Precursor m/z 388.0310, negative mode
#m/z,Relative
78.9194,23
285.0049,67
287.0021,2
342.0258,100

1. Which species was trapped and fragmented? [M+HCOO]-
2. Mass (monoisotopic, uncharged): 343.0332
3. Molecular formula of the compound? C13H15BrFN3O2
4. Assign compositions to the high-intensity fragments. 342.0258 C13H14BrFN3O2-, 285.0049 C11H11BrFN2O-, 78.9194 Br-
5. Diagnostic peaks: 78.9194 = bromide
6. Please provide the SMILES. CNC(=O)NC1CN(C(=O)c2cc(F)cc(Br)c2C)C1
7. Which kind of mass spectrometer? Bruker timsTOF Pro 2
8. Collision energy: stepped 20/40/60 eV
9. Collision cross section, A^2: 181.9
